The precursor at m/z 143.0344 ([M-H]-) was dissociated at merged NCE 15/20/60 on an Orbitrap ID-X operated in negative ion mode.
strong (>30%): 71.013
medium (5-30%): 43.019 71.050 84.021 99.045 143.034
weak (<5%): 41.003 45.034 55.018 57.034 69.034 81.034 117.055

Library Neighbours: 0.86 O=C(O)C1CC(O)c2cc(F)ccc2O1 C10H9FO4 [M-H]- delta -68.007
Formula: C6H8O4
Precursor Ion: C6H7O4-
Fragments: 71.050 C4H7O-, 71.013 C3H3O2-, 43.019 C2H3O-
Np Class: Fatty acids > Fatty esters
Groups: carboxylic acid; ester
Smiles: CCOC(=O)C=CC(=O)O
Name: Monoethyl
Reported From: Vaccinium macrocarpon
